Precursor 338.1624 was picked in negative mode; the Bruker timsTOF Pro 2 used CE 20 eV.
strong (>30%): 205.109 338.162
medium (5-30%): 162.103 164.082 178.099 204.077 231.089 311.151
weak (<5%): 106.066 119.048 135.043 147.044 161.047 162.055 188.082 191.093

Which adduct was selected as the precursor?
[M-H]-
Possible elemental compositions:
C10H23ClFN9O (-0.4 ppm), C18H21N5O2 (+0.4 ppm), C13H21F4N5O (+4.3 ppm), C14H27ClFN3O3 (-8.3 ppm); 31 CHNOPSFCl formulas within 10 ppm
Suggest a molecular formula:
C18H21N5O2
Determine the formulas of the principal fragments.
231.089 C11H11N4O2-; 205.109 C10H13N4O-; 204.077 C10H10N3O2-; 191.093 C9H11N4O-; 119.048 C8H7O-
Can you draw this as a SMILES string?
CCCN(CC(=O)Nc1ccccc1C)c1ncnc2onc(C)c12
